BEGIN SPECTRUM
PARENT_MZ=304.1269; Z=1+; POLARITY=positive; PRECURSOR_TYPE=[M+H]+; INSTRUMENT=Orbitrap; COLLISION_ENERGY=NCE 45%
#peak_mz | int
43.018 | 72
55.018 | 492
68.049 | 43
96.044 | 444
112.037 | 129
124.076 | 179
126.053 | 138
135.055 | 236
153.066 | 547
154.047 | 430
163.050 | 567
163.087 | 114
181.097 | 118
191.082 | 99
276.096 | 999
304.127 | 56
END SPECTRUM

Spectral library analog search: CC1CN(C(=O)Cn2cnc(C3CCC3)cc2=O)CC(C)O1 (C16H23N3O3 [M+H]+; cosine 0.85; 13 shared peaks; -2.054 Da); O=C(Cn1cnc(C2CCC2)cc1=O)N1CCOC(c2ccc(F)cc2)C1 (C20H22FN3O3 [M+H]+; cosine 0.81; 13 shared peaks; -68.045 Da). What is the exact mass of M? 303.1195. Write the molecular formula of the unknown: C13H16F3N3O2. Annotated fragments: 276.096 C11H13F3N3O2+, 163.087 C9H11N2O+, 163.050 C8H7N2O2+, 154.047 C5H7F3NO+, 135.055 C7H7N2O+, 126.053 C4H7F3N+, 112.037 C3H5F3N+, 55.018 C3H3O+. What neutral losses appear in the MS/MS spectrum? C2H4 (ethylene) to 276.096. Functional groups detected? amide, pyrimidine, trifluoromethyl. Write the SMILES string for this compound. CN(CC(F)(F)F)C(=O)Cn1cnc(C2CCC2)cc1=O.
